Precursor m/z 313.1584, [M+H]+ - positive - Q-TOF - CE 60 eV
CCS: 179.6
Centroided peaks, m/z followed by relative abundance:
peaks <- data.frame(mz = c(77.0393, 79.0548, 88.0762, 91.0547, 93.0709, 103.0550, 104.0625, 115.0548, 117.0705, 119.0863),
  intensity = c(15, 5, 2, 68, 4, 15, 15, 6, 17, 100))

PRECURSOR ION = C15H25N2O3S+
FRAGMENTS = 119.0863 C9H11+, 117.0705 C9H9+, 91.0547 C7H7+
DIAGNOSTIC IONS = 91.0547 = benzyl/tropylium; 77.0393 = phenyl
FORMULA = C15H24N2O3S
SMILES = Cc1cc(C)cc(CNCCS(=O)(=O)N2CCOCC2)c1
